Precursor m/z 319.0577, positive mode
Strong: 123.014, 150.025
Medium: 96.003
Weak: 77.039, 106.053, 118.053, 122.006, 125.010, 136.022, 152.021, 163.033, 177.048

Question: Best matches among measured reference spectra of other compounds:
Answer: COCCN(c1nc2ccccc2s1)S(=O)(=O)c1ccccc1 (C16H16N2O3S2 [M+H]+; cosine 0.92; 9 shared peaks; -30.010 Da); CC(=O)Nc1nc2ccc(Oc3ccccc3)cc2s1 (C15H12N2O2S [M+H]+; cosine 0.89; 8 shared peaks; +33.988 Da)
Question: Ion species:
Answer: [M+H]+
Question: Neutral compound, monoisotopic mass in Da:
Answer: 318.0497
Question: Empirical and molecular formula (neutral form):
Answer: C15H14N2O2S2
Question: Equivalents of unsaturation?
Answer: 10
Question: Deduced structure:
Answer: CCN(c1nc2ccccc2s1)S(=O)(=O)c1ccccc1
Question: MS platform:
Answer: Bruker timsTOF Pro 2
Question: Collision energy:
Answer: 60 eV
Question: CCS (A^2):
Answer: 167.7
